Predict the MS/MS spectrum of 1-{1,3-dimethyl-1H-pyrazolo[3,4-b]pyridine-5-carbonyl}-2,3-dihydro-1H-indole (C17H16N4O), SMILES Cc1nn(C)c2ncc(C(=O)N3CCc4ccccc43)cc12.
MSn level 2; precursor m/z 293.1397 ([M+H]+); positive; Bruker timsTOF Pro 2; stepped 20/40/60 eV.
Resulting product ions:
Strong (above 30% of base peak):
174.0674 [C9H8N3O+],176.0828 [C9H10N3O+],293.1413 [C17H17N4O+]
Medium (5-30%):
119.0620,146.0722 [C8H8N3+],148.0876 [C8H10N3+]
Weak (below 5%):
78.0344,105.0453,107.0611,118.0656 [C8H8N+],121.0765,133.0640
